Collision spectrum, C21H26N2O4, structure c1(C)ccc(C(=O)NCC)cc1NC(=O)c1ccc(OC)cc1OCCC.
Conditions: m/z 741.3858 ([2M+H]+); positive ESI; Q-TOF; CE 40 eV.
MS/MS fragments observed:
371.1977|100 "C21H27N2O4+"
329.1500|4 "C18H21N2O4+"
326.1404|50 "C19H20NO4+"
284.0913|3 "C16H14NO4+"
193.0866|23 "C11H13O3+"
